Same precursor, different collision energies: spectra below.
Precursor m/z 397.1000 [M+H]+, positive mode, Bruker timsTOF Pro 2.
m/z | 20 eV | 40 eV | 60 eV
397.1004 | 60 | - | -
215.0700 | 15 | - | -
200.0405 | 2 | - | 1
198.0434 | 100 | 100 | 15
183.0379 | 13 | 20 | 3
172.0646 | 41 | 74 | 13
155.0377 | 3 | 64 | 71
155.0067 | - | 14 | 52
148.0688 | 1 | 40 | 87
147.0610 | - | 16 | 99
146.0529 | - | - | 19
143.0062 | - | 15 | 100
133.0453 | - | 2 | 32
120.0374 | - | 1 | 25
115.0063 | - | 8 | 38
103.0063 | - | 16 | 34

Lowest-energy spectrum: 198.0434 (C8H9ClN3O+) on top. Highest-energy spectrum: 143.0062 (C7H5ClF+) on top.
Q: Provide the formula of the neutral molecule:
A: C18H19Cl2FN4O
Q: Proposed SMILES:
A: O=C(NCC1(c2ccc(F)cc2Cl)CC1)N1CCC(n2cc(Cl)cn2)C1
